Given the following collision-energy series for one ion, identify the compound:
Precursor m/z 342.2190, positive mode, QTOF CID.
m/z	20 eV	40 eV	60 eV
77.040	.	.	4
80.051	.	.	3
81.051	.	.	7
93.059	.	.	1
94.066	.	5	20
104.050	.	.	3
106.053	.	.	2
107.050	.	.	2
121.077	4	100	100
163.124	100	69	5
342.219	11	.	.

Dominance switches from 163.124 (C10H15N2+) to 121.077 (C7H9N2+) across the collision energy range.
adduct: [M+H]+
fragments: 163.124 C10H15N2+, 121.077 C7H9N2+, 94.066 C6H8N+
formula: C20H27N3O2
smiles: CCOc1ccc(CC(=O)NC2CCCc3cn(C(C)C)nc32)cc1
